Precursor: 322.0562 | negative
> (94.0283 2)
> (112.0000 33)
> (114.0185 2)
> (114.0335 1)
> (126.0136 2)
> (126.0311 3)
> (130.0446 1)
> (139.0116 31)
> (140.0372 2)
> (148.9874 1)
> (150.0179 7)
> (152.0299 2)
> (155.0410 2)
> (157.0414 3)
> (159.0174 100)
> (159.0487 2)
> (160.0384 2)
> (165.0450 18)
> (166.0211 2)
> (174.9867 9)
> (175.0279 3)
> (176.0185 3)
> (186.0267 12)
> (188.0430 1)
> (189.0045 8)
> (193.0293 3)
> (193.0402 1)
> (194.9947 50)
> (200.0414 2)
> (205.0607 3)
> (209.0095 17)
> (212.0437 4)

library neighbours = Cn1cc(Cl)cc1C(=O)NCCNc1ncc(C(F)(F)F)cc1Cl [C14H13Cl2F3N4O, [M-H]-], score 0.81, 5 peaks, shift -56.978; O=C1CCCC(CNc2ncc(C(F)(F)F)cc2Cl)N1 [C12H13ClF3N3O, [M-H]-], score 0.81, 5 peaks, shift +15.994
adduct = [M-H]-
formula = C12H13ClF3N3O2
smiles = OC1(C(N)=O)CCCN(c2ncc(C(F)(F)F)cc2Cl)C1
name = 1-[3-chloro-5-(trifluoromethyl)pyridin-2-yl]-3-hydroxypiperidine-3-carboxamide
instrument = Bruker timsTOF Pro 2
collision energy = 60 eV
ccs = 167.1
